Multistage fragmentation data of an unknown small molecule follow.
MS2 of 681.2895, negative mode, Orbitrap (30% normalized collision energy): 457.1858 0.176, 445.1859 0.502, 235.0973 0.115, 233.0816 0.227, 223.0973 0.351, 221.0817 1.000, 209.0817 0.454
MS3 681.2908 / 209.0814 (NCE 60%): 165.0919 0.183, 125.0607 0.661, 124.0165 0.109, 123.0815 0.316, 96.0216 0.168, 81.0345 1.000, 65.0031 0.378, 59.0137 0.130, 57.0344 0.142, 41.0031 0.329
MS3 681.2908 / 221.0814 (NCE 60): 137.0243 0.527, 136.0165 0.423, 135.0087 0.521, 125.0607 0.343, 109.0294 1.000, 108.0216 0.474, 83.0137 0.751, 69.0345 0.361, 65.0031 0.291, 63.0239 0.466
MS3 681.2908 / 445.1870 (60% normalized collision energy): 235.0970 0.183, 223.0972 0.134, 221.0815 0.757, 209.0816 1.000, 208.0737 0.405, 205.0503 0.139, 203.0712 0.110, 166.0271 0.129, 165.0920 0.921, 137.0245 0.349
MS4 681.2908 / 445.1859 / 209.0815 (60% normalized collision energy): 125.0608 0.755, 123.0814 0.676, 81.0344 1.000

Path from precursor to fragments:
C37H45O12-, minus C26H32O8 gives C11H13O4-
C37H45O12-, minus C25H32O8 gives C12H13O4-
C37H45O12-, minus C13H16O4 gives C24H29O8-, minus C13H16O4 gives C11H13O4-
What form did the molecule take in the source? [M-H]-
What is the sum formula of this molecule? C37H46O12
Compound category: Phenylpropanoids and polyketides > Diarylheptanoids > Linear diarylheptanoids
2D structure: c1(C(=O)CCC)c(O)c(Cc2c(O)c(Cc3c(O)c(C)c(OC)c(C(=O)CCC)c3O)c(O)c(C(=O)C(C)CC)c2O)c(O)c(C)c1OC
Which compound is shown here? Agrimol B
